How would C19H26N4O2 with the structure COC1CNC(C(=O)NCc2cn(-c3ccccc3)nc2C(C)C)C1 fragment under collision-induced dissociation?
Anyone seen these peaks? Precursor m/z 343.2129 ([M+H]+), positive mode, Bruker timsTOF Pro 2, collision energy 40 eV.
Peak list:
117.0578 47
128.0500 49 C9H6N+
157.0770 109 C10H9N2+
158.0869 37
159.0920 54 C10H11N2+
171.0923 67 C11H11N2+
199.1236 999 C13H15N2+
CCS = 197.7
